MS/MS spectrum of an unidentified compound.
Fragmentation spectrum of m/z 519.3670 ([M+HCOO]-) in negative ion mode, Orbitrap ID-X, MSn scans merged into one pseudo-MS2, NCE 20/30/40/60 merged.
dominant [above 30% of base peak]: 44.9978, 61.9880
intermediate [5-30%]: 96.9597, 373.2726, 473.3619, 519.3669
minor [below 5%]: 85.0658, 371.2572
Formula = C30H50O4
Smiles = CC(C)(O)C=CCC(C)(O)C1C(O)CC2(C)C3CCC4C(C)(C)C(=O)CCC4(C)C3CCC12C
